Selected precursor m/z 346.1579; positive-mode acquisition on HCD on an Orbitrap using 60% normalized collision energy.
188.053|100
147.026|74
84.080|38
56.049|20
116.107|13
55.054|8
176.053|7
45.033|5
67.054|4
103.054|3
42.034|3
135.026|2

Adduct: [M+H]+
Formula: C18H23N3O2S
Fragments: 188.053 C11H10NS+, 176.053 C10H10NS+, 116.107 C6H14NO+, 84.080 C5H10N+, 67.054 C5H7+, 56.049 C3H6N+, 55.054 C4H7+, 45.033 C2H5O+
Rdbe: 9
Smiles: COCC1CCN(C(=O)NCc2ccc(-c3csc(C)n3)cc2)C1
